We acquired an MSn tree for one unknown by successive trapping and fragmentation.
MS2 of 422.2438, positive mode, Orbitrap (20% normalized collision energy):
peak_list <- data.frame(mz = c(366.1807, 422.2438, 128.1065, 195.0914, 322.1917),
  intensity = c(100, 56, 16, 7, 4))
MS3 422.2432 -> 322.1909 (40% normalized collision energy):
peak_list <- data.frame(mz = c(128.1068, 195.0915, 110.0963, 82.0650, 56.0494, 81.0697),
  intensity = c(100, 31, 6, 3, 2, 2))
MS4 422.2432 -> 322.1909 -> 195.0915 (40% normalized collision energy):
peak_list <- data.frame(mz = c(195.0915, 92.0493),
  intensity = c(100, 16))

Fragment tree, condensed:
C25H32N3O3+ -(C5H8O2)-> C20H24N3O+ -(C7H13NO)-> C13H11N2+
{"adduct": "[M+H]+", "formula": "C25H31N3O3", "smiles": "CC(C)(C)OC(=O)N1CCC(C(CO)n2c(-c3ccccc3)nc3ccccc32)CC1"}
